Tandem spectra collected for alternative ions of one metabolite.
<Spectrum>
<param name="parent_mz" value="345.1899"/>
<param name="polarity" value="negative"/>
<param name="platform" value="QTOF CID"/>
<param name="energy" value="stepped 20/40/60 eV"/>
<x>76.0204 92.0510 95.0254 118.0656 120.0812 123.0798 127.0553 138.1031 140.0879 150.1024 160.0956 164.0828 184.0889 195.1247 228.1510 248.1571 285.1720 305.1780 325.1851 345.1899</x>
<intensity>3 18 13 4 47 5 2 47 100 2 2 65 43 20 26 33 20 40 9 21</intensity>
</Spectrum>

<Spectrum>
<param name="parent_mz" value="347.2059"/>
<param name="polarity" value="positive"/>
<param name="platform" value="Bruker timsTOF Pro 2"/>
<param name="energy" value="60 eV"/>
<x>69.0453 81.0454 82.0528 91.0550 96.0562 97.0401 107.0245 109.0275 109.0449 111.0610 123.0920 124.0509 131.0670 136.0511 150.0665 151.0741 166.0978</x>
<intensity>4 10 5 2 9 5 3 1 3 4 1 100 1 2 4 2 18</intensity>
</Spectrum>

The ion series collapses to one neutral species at 346.1972 from 345.1899 as [M-H]-; 346.1986 from 347.2059 as [M+H]+.
Deduce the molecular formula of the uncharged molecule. C16H25F3N4O. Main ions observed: from the [M+H]+ precursor, 166.0978 C8H12N3O+, 124.0509 C5H6N3O+, 97.0401 C4H5N2O+, 96.0562 C4H6N3+, 82.0528 C4H6N2+. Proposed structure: CC(C)c1nn(C)cc1NC(=O)N(C)C1CCCCC1C(F)(F)F.
